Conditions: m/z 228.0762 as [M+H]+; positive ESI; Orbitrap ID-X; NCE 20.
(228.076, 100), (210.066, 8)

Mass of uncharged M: 227.0695. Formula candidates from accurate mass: C9H13ClF3N (+0.3 ppm), C7H10ClN7 (+1.3 ppm), C12H9N3O2 (-2.4 ppm), C7H9F4N3O (+3.3 ppm). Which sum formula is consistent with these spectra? C12H9N3O2. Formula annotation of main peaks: 210.066 C12H8N3O+. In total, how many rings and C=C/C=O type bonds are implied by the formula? 10. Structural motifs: carboxylic acid, nitrile, benzene ring, pyrazole. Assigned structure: Cc1cc(C(=O)O)nn1-c1cccc(C#N)c1.
